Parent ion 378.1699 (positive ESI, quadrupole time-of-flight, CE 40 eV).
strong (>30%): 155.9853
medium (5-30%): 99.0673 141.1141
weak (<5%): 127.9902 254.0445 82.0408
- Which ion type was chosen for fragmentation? [M+H]+
- Which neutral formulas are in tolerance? C16H23N7O2S (-2.0 ppm), C18H24ClN5O2 (+2.0 ppm), C24H19N5 (-3.8 ppm), C17H28ClNO6 (+5.6 ppm), C14H30Cl2FN3O3 (-5.8 ppm); 85 CHNOPSFCl formulas within 10 ppm
- What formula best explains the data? C18H24ClN5O2
- Report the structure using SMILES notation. CC(C)n1cnnc1CNC(=O)c1cnc(OC2CCCCC2)c(Cl)c1
- Putative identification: 5-chloro-6-(cyclohexyloxy)-N-{[4-(propan-2-yl)-4H-1,2,4-triazol-3-yl]methyl}pyridine-3-carboxamide
